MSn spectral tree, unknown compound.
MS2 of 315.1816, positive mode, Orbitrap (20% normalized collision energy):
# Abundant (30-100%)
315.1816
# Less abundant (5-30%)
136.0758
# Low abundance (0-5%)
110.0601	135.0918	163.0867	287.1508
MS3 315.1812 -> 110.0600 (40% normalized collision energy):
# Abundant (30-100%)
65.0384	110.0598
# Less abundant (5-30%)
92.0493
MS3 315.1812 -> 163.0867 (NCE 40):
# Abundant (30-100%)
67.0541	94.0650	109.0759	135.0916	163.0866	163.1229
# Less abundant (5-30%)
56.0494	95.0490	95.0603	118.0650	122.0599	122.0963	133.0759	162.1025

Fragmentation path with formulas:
C17H23N4O2+ -(C11H15N3O)-> C6H8NO+
C17H23N4O2+ -(C8H12N2O)-> C9H11N2O+
Name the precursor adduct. [M+H]+. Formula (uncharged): C17H22N4O2. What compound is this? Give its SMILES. CCOc1ncccc1CNC(=O)C1CCc2nc(C)[nH]c2C1.
